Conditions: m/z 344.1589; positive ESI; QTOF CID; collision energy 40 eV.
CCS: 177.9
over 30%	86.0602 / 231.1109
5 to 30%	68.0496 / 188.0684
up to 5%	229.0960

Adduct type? [M+H]+
Anyone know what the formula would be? C16H20F3N3O2
Top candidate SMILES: O=C(C1CC(O)CN1)N1CCN(c2cccc(C(F)(F)F)c2)CC1
Which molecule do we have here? 5-{4-[3-(trifluoromethyl)phenyl]piperazine-1-carbonyl}pyrrolidin-3-ol
